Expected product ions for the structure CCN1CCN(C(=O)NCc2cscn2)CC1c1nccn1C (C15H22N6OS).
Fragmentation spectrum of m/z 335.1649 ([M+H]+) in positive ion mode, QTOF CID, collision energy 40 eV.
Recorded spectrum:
# s (> 30 %)
113.1076 [C6H13N2+] 98.0060 [C4H4NS+] 83.0603 [C4H7N2+] 141.0120 [C5H5N2OS+]
# m (5–30 %)
111.0919 [C6H11N2+] 84.0681 [C4H8N2+] 84.0805 [C5H10N+] 208.0543 [C9H10N3OS+] 253.1118 [C11H17N4OS+]
# w (≤ 5 %)
99.0916 [C5H11N2+] 155.1068 182.0394 [C7H8N3OS+]
CCS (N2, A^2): 175.1
